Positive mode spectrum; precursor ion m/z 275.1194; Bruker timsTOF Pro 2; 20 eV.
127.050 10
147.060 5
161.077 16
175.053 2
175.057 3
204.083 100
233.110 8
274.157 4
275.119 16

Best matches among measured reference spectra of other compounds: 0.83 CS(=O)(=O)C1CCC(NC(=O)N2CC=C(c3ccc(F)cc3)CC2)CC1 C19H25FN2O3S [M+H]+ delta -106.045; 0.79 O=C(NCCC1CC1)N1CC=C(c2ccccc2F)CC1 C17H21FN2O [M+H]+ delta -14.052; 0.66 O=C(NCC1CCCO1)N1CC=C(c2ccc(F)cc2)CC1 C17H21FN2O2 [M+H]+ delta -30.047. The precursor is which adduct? [M+H-CH3OH]+. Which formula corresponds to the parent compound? C16H19FN2O3. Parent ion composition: C15H16FN2O2+. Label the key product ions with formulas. 233.110 C13H14FN2O+; 204.083 C12H11FNO+; 161.077 C11H10F+; 147.060 C10H8F+; 127.050 C5H7N2O2+. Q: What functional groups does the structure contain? ester; methoxy; urea; benzene ring; aryl fluoride. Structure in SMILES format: COC(=O)CCNC(=O)N1CC=C(c2ccc(F)cc2)CC1.
